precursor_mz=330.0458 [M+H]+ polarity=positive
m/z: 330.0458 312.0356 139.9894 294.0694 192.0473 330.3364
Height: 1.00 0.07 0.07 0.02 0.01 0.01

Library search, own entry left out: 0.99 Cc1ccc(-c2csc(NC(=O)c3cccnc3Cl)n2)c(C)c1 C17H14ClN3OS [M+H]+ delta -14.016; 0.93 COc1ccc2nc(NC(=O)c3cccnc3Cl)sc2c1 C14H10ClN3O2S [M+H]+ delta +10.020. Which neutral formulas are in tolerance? C16H12ClN3OS (-1.3 ppm), C13H10ClF2N3O3 (+2.0 ppm), C11H12ClF4N3S (+2.6 ppm); 45 CHNOPSFCl formulas within 5 ppm. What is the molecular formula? C16H12ClN3OS. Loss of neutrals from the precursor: H2O (water) to 312.0356. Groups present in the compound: amide; benzene ring; pyridine; thiazole; aryl chloride. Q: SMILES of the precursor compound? Cc1sc(NC(=O)c2cccnc2Cl)nc1-c1ccccc1. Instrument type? Orbitrap ID-X. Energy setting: 20% (normalized).
